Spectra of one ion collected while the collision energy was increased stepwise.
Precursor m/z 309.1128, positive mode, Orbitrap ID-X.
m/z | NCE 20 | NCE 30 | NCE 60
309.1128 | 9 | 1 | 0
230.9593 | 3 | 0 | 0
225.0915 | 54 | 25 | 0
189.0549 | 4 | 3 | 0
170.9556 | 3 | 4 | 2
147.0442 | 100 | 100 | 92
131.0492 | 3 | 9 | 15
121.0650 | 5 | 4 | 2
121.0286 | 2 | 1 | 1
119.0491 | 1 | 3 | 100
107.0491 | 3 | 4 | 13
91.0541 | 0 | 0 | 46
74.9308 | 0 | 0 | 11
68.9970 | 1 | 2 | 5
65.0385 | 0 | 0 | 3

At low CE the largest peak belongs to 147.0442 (C9H7O2+); by high CE, 119.0491 (C8H7O+) is largest.
{"adduct": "[M+H]+", "formula": "C19H16O4", "class": "Phenylpropanoids and polyketides > Diarylheptanoids > Linear diarylheptanoids", "np_class": "Shikimates and Phenylpropanoids / Diarylheptanoids", "name": "Bisdemethoxycurcumin", "smiles": "O=C(C=Cc1ccc(O)cc1)CC(=O)C=Cc1ccc(O)cc1"}
